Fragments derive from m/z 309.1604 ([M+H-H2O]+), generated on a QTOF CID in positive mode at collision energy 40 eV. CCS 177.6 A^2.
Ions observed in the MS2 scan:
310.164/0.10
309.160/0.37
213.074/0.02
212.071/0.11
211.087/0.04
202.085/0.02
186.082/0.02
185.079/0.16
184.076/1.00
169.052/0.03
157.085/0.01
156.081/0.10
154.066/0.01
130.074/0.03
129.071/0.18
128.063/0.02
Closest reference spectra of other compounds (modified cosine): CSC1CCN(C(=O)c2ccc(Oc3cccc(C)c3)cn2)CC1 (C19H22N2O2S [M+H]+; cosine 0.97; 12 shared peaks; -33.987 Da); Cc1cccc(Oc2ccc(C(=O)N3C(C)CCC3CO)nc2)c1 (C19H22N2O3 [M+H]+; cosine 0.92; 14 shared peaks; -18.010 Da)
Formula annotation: C19H22N2O3
Q: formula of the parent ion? C19H21N2O2+
Top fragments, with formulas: 212.071 C13H10NO2+, 211.087 C13H11N2O+, 184.076 C12H10NO+, 169.052 C11H7NO+, 156.081 C11H10N+
functional_groups: amide; alcohol; benzene ring; pyridine; piperidine
Assigned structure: Cc1cccc(Oc2ccc(C(=O)N3CCCCC3CO)nc2)c1
